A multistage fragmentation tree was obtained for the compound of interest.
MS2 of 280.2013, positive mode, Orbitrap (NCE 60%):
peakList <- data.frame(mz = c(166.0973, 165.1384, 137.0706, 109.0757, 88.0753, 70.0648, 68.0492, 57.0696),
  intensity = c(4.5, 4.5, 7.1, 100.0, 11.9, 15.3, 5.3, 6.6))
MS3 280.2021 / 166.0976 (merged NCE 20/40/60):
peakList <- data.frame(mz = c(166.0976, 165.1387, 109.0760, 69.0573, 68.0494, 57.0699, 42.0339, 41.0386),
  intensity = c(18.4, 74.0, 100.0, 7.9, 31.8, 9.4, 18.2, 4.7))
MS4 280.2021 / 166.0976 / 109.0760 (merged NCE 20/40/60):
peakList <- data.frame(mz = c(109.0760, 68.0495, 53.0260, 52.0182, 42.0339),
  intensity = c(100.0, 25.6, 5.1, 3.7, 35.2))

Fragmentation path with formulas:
C15H26N3O2+, minus C7H14O gives C8H12N3O+, minus C2H3NO gives C6H9N2+
In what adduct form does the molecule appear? [M+H]+
Best-fit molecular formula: C15H25N3O2
Resolved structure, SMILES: Cc1nn(CC(C)C)c(C)c1CC(=O)N1CC(C)(O)C1
